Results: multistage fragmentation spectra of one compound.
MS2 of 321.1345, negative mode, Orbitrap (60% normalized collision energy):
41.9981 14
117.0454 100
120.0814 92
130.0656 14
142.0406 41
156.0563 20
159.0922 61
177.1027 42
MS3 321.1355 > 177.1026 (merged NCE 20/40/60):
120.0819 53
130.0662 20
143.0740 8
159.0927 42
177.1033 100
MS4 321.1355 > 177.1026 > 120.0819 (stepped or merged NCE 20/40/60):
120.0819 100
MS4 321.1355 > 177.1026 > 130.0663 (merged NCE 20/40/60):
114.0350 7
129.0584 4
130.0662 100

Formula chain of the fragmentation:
C18H17N4O2- -(C8H4N2O)-> C10H13N2O- -(C2H3NO)-> C8H10N-
C18H17N4O2- -(C8H4N2O)-> C10H13N2O- -(CH5NO)-> C9H8N-
Adduct	[M-H]-
Formula	C18H18N4O2
Smiles	Cc1cccc(C)c1NC(=O)CNC(=O)c1ccc2[nH]ncc2c1
